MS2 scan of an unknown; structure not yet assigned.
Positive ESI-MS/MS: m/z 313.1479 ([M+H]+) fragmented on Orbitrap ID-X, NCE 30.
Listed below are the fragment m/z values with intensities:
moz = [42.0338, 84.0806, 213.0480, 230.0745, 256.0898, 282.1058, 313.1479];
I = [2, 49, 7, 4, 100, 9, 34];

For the [M+H]+ case the neutral comes to 313.1479 - 1.0073 = 312.1406 Da.
16 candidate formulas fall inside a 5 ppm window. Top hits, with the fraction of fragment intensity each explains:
C16H22ClFN2O +0.5 ppm, 100%
C17H20N4S -0.8 ppm, 100%
C11H19F3N4O3 -1.0 ppm, 100%
Tied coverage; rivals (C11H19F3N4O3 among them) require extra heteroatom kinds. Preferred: C17H20N4S, -0.8 ppm, RDBE 10.
What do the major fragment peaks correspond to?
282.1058 C16H16N3S+, loss of methylamine (CH5N)
256.0898 C14H14N3S+, loss of C3H7N
230.0745 C12H12N3S+, loss of C5H9N
213.0480 C12H9N2S+, loss of C5H12N2
84.0806 C5H10N+, loss of C12H11N3S
We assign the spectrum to olanzapine, formula C17H20N4S, SMILES Cc1cc2c(s1)Nc1ccccc1N=C2N1CCN(C)CC1.
